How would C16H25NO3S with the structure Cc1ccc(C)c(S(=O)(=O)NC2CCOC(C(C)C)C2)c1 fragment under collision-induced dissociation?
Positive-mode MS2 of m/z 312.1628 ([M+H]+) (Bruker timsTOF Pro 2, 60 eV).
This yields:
67.0543:86 71.0487:13 77.0386:43 79.0545:100 81.0700:69 91.0543:25 103.0548:29 105.0704:81
